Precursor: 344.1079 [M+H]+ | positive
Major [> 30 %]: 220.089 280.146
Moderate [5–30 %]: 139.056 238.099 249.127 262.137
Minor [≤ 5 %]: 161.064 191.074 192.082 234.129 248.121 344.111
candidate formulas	C14H18FN3O4S (+1.2 ppm), C17H14F5NO (+3.1 ppm), C12H21ClF2N3O2P (-6.3 ppm); 75 CHNOPSFCl formulas within 10 ppm
formula	C14H18FN3O4S
fragments	139.056 C8H8FO+
rdbe	7
smiles	CCCn1c(CO)nnc1S(=O)(=O)Cc1ccc(OC)c(F)c1
instrument	Bruker timsTOF Pro 2
collision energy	20 eV
ccs	173.4
